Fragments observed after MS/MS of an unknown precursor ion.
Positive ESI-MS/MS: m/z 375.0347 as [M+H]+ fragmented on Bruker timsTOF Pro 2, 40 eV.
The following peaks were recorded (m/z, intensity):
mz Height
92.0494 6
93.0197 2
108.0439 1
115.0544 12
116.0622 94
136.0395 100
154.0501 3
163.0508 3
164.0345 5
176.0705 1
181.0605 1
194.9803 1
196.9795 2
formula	C17H15BrN2O3
smiles	COC(=O)c1ccc(C(=O)NC2(c3ccc(Br)cc3)CC2)nc1
